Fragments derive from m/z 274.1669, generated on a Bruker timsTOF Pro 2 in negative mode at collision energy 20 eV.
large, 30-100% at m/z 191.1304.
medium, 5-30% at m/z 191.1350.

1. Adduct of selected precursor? [M-H]-
2. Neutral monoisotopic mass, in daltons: 275.1746
3. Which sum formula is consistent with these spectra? C14H21N5O
4. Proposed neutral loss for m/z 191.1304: C4H5NO
5. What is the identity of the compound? 3-(5-cyclopropyl-1H-1,2,4-triazol-3-yl)-N-(prop-2-en-1-yl)piperidine-1-carboxamide
6. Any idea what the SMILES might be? C=CCNC(=O)N1CCCC(c2n[nH]c(C3CC3)n2)C1
